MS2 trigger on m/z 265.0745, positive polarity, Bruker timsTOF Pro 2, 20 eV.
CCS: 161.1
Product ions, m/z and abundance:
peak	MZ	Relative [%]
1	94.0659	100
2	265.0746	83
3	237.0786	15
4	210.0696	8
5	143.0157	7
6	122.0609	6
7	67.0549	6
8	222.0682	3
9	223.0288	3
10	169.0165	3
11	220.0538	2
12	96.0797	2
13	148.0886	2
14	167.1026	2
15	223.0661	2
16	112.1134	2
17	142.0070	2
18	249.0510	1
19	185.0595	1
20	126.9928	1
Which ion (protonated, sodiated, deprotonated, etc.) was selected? [M+H]+. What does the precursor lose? CO (carbon monoxide) to 237.0786. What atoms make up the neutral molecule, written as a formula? C13H13ClN2O2. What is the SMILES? N#CC1(C(=O)Nc2ccc(Cl)cc2O)CCCC1.
